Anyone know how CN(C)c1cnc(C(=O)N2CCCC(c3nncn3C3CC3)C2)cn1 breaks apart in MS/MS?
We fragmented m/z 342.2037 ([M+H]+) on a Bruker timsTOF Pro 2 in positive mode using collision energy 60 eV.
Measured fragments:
80.0374 43 C4H4N2+
95.0607 100
122.0716 7 C6H8N3+
150.0666 6 C7H8N3O+
CCS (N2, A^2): 184.3
